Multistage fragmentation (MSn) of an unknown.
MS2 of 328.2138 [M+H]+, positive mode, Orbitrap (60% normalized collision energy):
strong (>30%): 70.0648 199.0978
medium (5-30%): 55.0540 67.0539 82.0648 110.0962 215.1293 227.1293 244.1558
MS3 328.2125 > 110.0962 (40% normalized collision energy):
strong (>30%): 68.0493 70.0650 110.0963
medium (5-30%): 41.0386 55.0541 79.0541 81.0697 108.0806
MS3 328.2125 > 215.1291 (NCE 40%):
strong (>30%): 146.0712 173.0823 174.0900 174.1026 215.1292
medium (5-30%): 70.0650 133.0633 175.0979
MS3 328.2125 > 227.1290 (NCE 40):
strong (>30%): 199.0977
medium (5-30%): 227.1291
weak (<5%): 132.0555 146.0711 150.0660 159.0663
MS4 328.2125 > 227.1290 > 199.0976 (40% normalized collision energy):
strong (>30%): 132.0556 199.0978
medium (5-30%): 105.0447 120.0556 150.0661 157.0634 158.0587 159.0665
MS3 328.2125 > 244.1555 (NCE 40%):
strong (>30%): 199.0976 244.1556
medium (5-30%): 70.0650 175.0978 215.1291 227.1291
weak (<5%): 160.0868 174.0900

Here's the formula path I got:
C18H26N5O+ -(C11H14N4O)-> C7H12N+
C18H26N5O+ -(C6H11NO)-> C12H15N4+
C18H26N5O+ -(C5H11NO)-> C13H15N4+ -(C2H4)-> C11H11N4+
C18H26N5O+ -(C5H8O)-> C13H18N5+
1. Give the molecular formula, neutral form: C18H25N5O
2. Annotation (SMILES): c1cn2nc(C3CC3)cc2c(NC2CCN(C3CCOCC3)C2)n1
